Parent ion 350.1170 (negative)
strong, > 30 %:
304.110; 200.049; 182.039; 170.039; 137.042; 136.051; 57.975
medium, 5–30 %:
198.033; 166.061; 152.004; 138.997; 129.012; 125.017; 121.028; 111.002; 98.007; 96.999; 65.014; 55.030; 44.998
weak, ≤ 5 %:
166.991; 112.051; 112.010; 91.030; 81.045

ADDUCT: [M+HCOO]-
CANDIDATE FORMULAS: C17H20ClNO2 (+1.8 ppm), C14H21ClFNO3 (-2.0 ppm), C15H19N3O2S (-3.3 ppm), C13H13F2N7 (-4.1 ppm), C7H21ClFN7OS (-4.2 ppm); 20 CHNOPSFCl formulas within 5 ppm
FORMULA: C15H19N3O2S
SMILES: CNC(=O)Cn1c(CO)cnc1SCc1ccccc1C
INSTRUMENT: Orbitrap ID-X, MSn scans merged into one pseudo-MS2
COLLISION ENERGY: stepped or merged NCE 15/20/40/60
